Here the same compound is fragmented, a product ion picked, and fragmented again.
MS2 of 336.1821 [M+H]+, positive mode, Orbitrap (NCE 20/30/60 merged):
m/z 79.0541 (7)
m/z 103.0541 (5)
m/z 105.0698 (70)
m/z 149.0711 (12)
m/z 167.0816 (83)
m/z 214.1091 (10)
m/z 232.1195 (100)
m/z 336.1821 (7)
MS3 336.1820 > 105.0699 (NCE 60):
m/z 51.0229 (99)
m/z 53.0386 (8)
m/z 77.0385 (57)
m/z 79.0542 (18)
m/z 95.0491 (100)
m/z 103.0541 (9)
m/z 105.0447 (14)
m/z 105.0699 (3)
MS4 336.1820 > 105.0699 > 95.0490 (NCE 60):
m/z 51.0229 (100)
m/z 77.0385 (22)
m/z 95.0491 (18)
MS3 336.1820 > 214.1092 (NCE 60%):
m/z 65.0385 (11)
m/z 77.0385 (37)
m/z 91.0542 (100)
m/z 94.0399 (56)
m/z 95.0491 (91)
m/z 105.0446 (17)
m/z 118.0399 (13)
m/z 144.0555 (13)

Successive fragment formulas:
C19H22N5O+ -(C11H13N5O)-> C8H9+
C19H22N5O+ -(C8H10O)-> C11H12N5+
- Which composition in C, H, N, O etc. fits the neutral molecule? C19H21N5O
- Write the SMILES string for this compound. CC(c1ccccc1)n1ccc(NC(=O)c2n[nH]c3c2CCCC3)n1
